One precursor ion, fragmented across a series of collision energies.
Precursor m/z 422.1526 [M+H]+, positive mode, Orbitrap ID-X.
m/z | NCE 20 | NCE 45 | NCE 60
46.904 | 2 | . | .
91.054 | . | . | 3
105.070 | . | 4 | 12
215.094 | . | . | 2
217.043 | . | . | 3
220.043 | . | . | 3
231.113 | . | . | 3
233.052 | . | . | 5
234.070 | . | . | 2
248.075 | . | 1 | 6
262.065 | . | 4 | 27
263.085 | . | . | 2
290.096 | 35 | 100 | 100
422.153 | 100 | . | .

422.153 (C23H24N3O3S+) is most intense at low collision energy but is overtaken by 290.096 (C14H16N3O2S+) at high collision energy.
1. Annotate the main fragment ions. 290.096 C14H16N3O2S+, 105.070 C8H9+
2. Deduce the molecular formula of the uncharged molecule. C23H23N3O3S
3. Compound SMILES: c1(C)sc(NC(=O)CCc2ccccc2)nc1-c1ccc2c(c1)N(CC)C(=O)CO2
